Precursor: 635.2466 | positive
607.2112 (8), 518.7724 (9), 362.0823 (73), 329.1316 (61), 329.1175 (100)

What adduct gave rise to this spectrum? [2M+Na]+. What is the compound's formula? C15H16F2N4O. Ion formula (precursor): C30H32F4N8NaO2+. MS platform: Bruker timsTOF Pro 2. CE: stepped 20/40/60 eV. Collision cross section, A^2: 220.5.
